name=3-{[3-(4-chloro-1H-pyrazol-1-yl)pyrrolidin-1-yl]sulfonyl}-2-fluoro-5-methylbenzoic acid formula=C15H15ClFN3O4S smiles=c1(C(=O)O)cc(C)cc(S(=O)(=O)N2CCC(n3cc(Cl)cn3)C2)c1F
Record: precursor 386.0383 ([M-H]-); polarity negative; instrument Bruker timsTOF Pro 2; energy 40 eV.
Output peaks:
64.9703 = 22 = HO2S-
100.9911 = 1000 = C3H2ClN2-
109.0460 = 105 = C7H6F-
170.0491 = 373 = C7H9ClN3-
173.0073 = 31 = C7H6FO2S-
188.0192 = 132 = C7H7FNO2S-
190.0302 = 94
191.0381 = 58
234.0112 = 344 = C7H9ClN3O2S-
CCS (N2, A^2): 181.2
